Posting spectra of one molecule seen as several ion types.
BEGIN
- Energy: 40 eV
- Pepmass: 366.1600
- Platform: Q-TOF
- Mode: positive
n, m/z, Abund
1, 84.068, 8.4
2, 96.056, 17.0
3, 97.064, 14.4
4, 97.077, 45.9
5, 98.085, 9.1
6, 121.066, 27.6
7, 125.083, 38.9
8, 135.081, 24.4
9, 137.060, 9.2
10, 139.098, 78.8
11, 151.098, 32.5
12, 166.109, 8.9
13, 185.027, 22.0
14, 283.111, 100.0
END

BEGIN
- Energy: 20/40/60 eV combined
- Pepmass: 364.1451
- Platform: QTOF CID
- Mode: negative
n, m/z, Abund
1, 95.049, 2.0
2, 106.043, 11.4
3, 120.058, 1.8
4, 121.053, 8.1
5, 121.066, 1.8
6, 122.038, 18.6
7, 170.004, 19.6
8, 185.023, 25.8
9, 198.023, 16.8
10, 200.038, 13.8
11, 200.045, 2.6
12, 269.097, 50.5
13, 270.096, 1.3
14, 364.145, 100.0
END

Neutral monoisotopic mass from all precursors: 365.1527 from 366.1600 as [M+H]+; 365.1524 from 364.1451 as [M-H]-.
Q: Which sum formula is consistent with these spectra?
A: C16H23N5O3S
Q: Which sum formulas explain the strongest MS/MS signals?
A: from the [M+H]+ precursor, 283.111 C13H19N2O3S+; 151.098 C7H11N4+; 139.098 C6H11N4+; 125.083 C5H9N4+; 97.077 C5H9N2+
Q: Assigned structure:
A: COc1ccc(S(=O)(=O)N2CCN(Cc3n[nH]c(C)n3)CC2)cc1C
